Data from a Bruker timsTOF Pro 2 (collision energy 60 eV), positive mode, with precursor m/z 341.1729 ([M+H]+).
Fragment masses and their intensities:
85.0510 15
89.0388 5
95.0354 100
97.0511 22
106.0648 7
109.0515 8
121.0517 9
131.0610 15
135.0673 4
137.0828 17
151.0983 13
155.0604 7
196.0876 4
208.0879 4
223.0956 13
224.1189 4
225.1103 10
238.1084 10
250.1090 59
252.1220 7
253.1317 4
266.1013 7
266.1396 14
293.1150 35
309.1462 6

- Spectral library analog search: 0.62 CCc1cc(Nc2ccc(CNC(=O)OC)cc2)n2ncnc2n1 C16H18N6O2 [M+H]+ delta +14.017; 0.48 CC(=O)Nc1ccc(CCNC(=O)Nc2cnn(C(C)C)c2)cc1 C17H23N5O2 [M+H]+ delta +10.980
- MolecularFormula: C17H20N6O2
- Annotate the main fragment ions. 293.1150 C15H13N6O+; 266.1396 C15H16N5+; 250.1090 C14H12N5+; 238.1084 C13H12N5+; 131.0610 C8H7N2+
- Which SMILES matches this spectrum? COC(=O)NCc1ccc(Nc2cc(C(C)C)nc3ncnn23)cc1
- Best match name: methyl N-[(4-{[5-(propan-2-yl)-[1,2,4]triazolo[1,5-a]pyrimidin-7-yl]amino}phenyl)methyl]carbamate
